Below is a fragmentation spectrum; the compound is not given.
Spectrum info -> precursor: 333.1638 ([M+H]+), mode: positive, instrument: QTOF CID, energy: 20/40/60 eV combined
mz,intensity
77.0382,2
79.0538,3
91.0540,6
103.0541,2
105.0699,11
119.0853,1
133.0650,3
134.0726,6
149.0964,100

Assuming [M+H]+, subtracting the adduct gives 333.1638 - 1.0073 = 332.1565 Da for the neutral.
Mass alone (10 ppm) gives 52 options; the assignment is C18H24N2O2S, error +2.0 ppm, RDBE 8.
Assigned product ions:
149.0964 C10H13O+, loss of C8H12N2OS
134.0726 C9H10O+, loss of C9H15N2OS
133.0650 C9H9O+, loss of C9H16N2OS
105.0699 C8H9+, loss of C10H16N2O2S
91.0540 C7H7+, loss of C11H18N2O2S; benzyl/tropylium
Substructures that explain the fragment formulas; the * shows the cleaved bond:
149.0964 *Cc1cc(C)c(OC)c(C)c1
134.0726 *c1cc(C)c(OC)c(C)c1
133.0650 *c1cc(C)c(OC)c(C)c1
105.0699 *c1cc(C)c(*)c(C)c1
Taken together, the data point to CCc1nc(CC(=O)N(C)Cc2cc(C)c(OC)c(C)c2)cs1 (C18H24N2O2S).
